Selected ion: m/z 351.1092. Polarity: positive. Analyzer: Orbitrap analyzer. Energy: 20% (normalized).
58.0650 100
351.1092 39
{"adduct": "[M+H]+", "formula": "C13H17F3N4O2S", "precursor_ion": "C13H18F3N4O2S+", "fragments": "58.0650 C3H8N+", "diagnostic_ions": "58.0650 = dimethyliminium", "groups": "amide; tertiary amine; piperazine; thiazole; trifluoromethyl", "smiles": "CN(C)CC(=O)N1CCN(C(=O)c2csc(C(F)(F)F)n2)CC1"}
